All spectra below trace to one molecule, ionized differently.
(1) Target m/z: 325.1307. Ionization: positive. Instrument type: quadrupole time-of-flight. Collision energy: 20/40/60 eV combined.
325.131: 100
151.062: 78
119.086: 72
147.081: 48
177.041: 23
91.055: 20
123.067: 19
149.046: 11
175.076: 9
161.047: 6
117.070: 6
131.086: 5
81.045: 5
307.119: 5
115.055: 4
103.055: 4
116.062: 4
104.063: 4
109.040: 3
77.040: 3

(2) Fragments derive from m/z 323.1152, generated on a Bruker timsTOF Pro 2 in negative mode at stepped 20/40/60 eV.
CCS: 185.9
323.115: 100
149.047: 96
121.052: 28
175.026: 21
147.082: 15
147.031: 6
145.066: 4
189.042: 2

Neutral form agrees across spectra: 324.1234 from 325.1307 as [M+H]+; 324.1225 from 323.1152 as [M-H]-.
FORMULA	C17H16N4O3
FRAGMENTS	from the [M-H]- precursor, 175.026 C7H3N4O2-, 149.047 C6H5N4O-, 147.082 C10H11O-, 147.031 C6H3N4O-, 121.052 C5H5N4-
SMILES	Cc1cc2c(cc1C)OC(C(=O)Nc1nnc(-c3ccoc3)[nH]1)C2
